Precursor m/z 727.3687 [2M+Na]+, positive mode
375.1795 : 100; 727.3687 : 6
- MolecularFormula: C20H24N4O2
- Fragment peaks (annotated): 375.1795 C20H24N4NaO2+
- Instrument: Bruker timsTOF Pro 2
- Energy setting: 20 eV
- CCS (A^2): 276.6
